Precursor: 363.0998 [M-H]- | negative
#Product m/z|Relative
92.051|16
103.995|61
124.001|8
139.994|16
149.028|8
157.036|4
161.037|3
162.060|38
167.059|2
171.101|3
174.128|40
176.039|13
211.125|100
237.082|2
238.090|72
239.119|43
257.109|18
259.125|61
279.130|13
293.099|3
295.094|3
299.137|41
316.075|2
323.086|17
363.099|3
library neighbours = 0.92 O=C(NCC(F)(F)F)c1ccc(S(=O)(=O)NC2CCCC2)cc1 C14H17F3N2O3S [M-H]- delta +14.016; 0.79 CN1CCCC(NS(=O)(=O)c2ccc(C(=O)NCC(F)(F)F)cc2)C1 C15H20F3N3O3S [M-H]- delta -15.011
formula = C15H19F3N2O3S
groups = amide; sulfonamide; benzene ring; trifluoromethyl
smiles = S(=O)(=O)(NC1CCCCC1)c1ccc(C(=O)NCC(F)(F)F)cc1
instrument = Bruker timsTOF Pro 2
collision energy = 40 eV
ccs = 188.2
